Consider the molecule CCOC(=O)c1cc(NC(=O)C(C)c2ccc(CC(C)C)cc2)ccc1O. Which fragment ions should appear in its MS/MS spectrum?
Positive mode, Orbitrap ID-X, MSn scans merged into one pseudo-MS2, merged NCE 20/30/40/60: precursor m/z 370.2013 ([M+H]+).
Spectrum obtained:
dominant (30-100%): 119.085 / 159.117 / 161.132 / 324.159 / 370.201 | intermediate (5-30%): 41.039 / 43.054 / 57.070 / 80.049 / 91.054 / 105.070 / 108.044 / 115.054 / 117.070 / 136.039 / 342.170
